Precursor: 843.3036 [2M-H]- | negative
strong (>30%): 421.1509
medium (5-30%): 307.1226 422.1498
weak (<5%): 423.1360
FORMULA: C18H26N6O2S2
INSTRUMENT: Bruker timsTOF Pro 2
COLLISION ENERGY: 20 eV
CCS: 278.1
